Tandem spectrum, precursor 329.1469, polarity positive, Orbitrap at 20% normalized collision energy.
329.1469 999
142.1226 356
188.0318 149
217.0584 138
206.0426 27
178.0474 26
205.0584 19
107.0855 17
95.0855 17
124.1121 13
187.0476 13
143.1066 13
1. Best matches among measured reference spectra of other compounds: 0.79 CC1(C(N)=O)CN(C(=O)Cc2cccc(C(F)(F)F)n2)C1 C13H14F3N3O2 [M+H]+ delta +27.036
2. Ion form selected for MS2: [M+H]+
3. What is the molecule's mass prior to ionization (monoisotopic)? 328.1399
4. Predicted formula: C16H19F3N2O2
5. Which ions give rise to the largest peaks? 217.0584 C9H8F3N2O+; 188.0318 C8H5F3NO+; 142.1226 C8H16NO+
6. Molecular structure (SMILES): O=C(Cc1cc(C(F)(F)F)ccn1)N1CC(C2CCOCC2)C1
